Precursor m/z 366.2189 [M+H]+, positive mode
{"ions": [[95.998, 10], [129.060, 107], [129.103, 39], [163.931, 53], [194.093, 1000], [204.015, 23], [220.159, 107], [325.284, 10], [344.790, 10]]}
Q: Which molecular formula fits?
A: C22H27N3O2
Q: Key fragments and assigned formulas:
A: 194.093 C9H12N3O2+, 129.060 C9H7N+
Q: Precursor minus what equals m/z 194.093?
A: C13H16
Q: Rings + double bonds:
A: 11
Q: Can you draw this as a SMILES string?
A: N(Cc1nnc(-c2cc(C)oc2C)o1)C1CC(C)(C)CCc2ccccc21
Q: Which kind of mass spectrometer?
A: Bruker timsTOF Pro 2
Q: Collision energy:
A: stepped 20/40/60 eV
Q: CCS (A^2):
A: 271.9
